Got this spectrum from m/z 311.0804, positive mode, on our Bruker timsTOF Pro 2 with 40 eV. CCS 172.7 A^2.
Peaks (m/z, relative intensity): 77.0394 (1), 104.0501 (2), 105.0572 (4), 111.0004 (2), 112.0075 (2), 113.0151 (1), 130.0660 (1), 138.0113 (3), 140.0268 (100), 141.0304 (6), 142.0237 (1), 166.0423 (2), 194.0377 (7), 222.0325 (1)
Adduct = [M+H]+
Neutral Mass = 310.0720
Candidate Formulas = C7H14F4N4O3S (+2.7 ppm), C13H15FN4S2 (+2.9 ppm), C14H15ClN2O4 (+3.5 ppm), C8H16F2O10 (+6.4 ppm), C10H16F5O3P (-8.4 ppm); 67 CHNOPSFCl formulas within 10 ppm
Formula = C14H15ClN2O4
Fragments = 194.0377 C10H9ClNO+; 140.0268 C7H7ClN+; 105.0572 C7H7N+
Smiles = O=C(O)CCNC(=O)C1CC(=O)N(c2ccc(Cl)cc2)C1
